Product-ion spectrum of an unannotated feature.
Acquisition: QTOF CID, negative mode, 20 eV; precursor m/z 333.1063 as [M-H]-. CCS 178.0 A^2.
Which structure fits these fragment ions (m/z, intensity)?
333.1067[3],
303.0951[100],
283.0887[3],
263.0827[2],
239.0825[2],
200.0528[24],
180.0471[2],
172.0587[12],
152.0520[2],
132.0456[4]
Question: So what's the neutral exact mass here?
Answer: 334.1129
Question: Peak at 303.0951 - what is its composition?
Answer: C16H13F2N2O2-
Question: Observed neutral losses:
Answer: CH2O (formaldehyde) to 303.0951
Question: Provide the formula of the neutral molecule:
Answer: C17H16F2N2O3
Question: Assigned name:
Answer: 6-(2,2-difluoroethoxy)-N-(3-phenyloxetan-3-yl)pyridine-2-carboxamide
Question: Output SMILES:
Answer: O=C(NC1(c2ccccc2)COC1)c1cccc(OCC(F)F)n1
